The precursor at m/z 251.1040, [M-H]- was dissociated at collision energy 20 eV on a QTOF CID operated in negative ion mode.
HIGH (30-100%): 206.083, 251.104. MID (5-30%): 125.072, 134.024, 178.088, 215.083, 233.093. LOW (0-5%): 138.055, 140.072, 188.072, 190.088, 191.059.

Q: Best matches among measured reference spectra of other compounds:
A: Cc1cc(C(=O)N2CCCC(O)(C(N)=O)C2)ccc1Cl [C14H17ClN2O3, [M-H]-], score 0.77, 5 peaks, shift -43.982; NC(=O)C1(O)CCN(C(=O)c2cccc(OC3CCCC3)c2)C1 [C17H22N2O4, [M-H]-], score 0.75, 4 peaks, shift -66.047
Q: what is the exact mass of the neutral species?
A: 252.1110
Q: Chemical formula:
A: C12H16N2O4
Q: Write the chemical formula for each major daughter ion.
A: 233.093 C12H13N2O3-; 215.083 C12H11N2O2-; 206.083 C11H12NO3-; 134.024 C7H4NO2-; 125.072 C6H9N2O-
Q: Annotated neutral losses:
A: H2O (water) to 233.093; H4O2 (two waters) to 215.083; CH3NO (formamide (or NH3 + CO)) to 206.083
Q: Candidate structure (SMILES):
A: Cc1occc1C(=O)N1CCCC(O)(C(N)=O)C1
